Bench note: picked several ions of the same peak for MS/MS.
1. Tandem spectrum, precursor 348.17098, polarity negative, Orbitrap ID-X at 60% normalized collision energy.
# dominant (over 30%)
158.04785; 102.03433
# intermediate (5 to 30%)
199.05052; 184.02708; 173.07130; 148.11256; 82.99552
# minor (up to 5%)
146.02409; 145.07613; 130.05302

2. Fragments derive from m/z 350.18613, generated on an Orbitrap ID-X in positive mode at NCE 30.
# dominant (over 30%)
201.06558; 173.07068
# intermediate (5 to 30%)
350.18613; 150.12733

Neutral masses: 349.1783 from 348.17098 as [M-H]-; 349.1789 from 350.18613 as [M+H]+.
{"formula": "C21H23N3O2", "fragments": "from the [M-H]- precursor, 199.05052 C11H7N2O2-; 184.02708 C10H4N2O2-; 173.07130 C10H9N2O-; 158.04785 C9H6N2O-; 102.03433 C7H4N-", "smiles": "CCCCc1ccc(NC(=O)Cc2nn(C)c(=O)c3ccccc23)cc1"}
